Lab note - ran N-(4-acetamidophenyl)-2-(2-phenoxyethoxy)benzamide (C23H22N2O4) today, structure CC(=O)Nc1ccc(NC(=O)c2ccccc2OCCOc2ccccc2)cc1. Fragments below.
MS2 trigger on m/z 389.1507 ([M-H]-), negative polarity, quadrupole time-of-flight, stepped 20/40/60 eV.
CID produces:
93.0354 / 100; 149.0720 / 15; 175.0880 / 21; 269.0946 / 13; 295.1095 / 30
389.1503 / 8
Collision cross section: 199.5
